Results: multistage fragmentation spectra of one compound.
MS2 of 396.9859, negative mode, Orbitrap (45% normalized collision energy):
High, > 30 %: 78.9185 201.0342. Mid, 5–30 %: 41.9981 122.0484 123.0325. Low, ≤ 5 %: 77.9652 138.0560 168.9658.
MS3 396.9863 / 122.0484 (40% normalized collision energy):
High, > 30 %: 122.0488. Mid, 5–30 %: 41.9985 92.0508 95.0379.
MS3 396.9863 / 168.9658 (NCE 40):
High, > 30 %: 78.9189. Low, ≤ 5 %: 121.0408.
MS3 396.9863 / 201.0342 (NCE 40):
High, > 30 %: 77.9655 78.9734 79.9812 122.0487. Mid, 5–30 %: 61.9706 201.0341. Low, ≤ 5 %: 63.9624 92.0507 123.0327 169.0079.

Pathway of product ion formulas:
C15H14BrN2O4S-, minus C8H8N2O4S gives C7H6Br-
C15H14BrN2O4S-, minus C8H5BrO gives C7H9N2O3S-
{"adduct": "[M-H]-", "formula": "C15H15BrN2O4S", "smiles": "COc1ncc(C)cc1S(=O)(=O)NC(=O)Cc1ccc(Br)cc1"}
